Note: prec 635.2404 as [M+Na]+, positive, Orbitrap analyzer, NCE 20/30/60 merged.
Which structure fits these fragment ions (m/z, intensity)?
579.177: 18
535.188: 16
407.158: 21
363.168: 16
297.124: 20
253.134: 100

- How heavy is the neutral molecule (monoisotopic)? 612.2505
- Precursor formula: C32H40N2NaO8S+
- Main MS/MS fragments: 579.177 C28H32N2NaO8S+; 535.188 C27H32N2NaO6S+; 363.168 C20H24N2NaO3+
- Which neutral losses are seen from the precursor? C4H8 (butene) to 579.177, C5H8O2 (a Boc group, as isobutene + CO2) to 535.188
- MolecularFormula: C32H40N2O8S
- Propose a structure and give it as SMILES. Cc1ccc(S(=O)(=O)OCCOCCOCCOc2ccc(C=Cc3ccc(N(C)C(=O)OC(C)(C)C)cc3)cn2)cc1
